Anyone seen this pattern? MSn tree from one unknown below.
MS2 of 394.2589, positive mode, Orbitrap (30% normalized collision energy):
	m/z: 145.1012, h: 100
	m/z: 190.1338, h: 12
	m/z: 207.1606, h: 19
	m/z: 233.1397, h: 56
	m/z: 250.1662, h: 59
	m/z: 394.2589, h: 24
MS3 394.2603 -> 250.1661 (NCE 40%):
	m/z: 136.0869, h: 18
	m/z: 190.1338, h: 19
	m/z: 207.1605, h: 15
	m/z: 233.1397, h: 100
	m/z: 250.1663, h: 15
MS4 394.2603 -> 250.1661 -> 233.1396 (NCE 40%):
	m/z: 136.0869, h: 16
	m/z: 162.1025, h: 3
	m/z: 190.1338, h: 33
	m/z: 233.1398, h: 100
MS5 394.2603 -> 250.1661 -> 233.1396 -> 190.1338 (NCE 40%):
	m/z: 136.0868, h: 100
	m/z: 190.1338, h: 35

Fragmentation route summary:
C23H32N5O+ -(C11H12)-> C12H20N5O+ -(H3N)-> C12H17N4O+ -(CHNO)-> C11H16N3+
ADDUCT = [M+H]+
FORMULA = C23H31N5O
SMILES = Cc1ccc2c(c1)C(NC(=O)NC1CCN(c3cc(C)nc(C)n3)CC1)CCC2
